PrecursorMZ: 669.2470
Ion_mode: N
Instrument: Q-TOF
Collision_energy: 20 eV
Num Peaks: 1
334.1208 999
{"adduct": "[2M-H]-", "formula": "C19H17N3O3", "precursor_ion": "C38H33N6O6-"}
